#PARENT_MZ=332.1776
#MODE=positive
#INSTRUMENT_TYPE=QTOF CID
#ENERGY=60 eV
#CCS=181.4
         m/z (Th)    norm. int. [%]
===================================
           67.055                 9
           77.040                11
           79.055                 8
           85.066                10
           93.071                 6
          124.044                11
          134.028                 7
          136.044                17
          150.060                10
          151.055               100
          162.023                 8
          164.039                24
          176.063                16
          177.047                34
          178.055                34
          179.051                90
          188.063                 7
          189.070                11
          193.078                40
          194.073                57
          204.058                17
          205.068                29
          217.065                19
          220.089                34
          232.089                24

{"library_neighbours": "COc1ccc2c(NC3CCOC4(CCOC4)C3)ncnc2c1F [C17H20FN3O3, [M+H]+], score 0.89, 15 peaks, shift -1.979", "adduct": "[M+H]+", "formula": "C18H22FN3O2", "precursor_ion": "C18H23FN3O2+", "smiles": "COc1ccc2c(NC3CCOC4(CCCC4)C3)ncnc2c1F"}
